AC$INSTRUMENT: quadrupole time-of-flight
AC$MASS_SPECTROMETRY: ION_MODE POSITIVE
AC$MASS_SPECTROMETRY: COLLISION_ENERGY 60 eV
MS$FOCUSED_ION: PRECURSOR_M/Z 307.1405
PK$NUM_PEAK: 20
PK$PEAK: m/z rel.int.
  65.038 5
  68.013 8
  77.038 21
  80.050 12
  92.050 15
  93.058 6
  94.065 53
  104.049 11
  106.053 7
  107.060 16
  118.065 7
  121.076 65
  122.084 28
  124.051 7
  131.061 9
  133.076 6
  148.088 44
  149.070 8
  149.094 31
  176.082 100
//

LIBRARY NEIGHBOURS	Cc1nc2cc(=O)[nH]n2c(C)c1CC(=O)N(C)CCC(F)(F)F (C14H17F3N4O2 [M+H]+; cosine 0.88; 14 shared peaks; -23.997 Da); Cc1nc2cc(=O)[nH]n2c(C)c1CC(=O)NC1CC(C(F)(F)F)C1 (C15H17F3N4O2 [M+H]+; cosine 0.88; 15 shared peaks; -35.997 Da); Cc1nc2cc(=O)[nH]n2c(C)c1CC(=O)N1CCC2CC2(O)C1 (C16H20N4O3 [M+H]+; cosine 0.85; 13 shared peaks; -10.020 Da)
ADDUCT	[M+H]+
FORMULA	C14H18N4O4
GROUPS	ester, amide, methoxy, pyrazole, pyrimidine
SMILES	COC(=O)C(C)NC(=O)Cc1c(C)nc2cc(=O)[nH]n2c1C
